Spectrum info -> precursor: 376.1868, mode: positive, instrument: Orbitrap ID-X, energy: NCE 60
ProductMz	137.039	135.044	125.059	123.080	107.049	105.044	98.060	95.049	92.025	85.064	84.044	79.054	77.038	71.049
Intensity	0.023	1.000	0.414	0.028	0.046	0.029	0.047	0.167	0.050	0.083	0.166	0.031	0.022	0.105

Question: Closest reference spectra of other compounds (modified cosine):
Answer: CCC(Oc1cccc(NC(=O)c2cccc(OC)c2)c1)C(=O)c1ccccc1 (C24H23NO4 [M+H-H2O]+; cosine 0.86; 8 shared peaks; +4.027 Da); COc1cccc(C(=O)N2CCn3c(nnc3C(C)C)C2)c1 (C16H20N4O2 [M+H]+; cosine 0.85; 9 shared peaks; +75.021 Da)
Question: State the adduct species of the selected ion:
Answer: [M+H]+
Question: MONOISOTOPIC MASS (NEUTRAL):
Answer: 375.1794
Question: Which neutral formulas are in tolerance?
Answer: C19H25N3O5 (+0.3 ppm), C16H26FN3O6 (-2.8 ppm), C20H21N7O (-3.3 ppm); 35 CHNOPSFCl formulas within 5 ppm
Question: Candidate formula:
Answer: C19H25N3O5
Question: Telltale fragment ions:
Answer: 135.044 = methylenedioxybenzyl or methoxybenzoyl, 77.038 = phenyl
Question: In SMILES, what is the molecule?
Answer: COc1cccc(C(=O)NCC(=O)NC2CCC(=O)NC2C2CCCO2)c1
Question: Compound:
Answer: 2-[(3-methoxyphenyl)formamido]-N-[6-oxo-2-(oxolan-2-yl)piperidin-3-yl]acetamide
